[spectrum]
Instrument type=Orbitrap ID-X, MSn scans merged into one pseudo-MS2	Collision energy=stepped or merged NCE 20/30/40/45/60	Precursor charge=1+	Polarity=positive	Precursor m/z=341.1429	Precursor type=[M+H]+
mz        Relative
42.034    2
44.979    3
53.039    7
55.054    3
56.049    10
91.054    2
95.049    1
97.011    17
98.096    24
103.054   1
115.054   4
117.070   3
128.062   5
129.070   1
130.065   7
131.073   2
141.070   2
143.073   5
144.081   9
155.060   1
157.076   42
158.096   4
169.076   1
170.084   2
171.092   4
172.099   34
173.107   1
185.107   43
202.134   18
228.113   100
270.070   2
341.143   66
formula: C18H20N4OS
precursor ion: C18H21N4OS+
smiles: Cn1nccc1-c1ccc(CCNC(=O)NCc2cccs2)cc1
